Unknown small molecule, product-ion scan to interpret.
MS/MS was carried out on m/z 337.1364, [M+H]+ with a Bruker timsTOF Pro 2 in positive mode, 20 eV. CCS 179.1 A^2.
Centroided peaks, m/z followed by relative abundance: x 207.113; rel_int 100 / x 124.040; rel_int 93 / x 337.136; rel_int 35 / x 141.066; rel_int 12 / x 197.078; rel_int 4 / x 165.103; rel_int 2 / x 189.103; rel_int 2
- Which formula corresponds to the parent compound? C17H18F2N2O3
- Which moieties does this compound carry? amide; benzene ring; aryl fluoride
- Best-matching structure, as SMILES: Cc1nc(C(=O)NC2CCCC2Oc2cc(F)cc(F)c2)c(C)o1
